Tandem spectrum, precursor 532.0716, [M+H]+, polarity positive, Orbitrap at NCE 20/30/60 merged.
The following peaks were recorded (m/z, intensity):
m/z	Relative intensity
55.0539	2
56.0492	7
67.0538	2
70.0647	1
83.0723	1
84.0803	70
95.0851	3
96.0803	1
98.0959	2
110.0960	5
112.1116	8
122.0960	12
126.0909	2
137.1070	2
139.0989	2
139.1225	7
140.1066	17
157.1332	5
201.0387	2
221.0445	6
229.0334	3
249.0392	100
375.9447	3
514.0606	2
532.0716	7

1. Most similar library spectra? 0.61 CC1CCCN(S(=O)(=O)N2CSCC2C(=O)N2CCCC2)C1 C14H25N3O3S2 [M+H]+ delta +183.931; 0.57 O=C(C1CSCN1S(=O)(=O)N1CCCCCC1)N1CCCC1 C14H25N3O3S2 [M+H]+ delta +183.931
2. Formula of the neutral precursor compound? C21H21F3IN3O2
3. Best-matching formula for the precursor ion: C21H22F3IN3O2+
4. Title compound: Cobimetinib
5. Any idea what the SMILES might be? O=C(c1ccc(F)c(F)c1Nc1ccc(I)cc1F)N1CC(O)(C2CCCCN2)C1
